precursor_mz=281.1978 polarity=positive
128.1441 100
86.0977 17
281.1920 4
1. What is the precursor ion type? [M+H]+
2. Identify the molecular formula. C14H24N4O2
3. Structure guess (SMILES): COc1nn(C)cc1NC(=O)NC1(C)C(C)(C)C1(C)C
4. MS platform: Bruker timsTOF Pro 2
5. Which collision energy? 20 eV
6. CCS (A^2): 250.8
